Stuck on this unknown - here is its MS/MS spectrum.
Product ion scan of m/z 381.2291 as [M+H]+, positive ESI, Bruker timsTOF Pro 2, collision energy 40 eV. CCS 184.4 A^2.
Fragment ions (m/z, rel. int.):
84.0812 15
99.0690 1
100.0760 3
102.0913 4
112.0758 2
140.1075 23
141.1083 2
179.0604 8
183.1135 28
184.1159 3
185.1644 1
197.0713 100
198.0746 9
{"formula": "C22H28N4O2", "groups": "tertiary amine, urea, benzene ring, pyridine, piperidine, morpholine", "smiles": "CC1CN(C2CCN(C(=O)Nc3cccnc3-c3ccccc3)CC2)CCO1"}
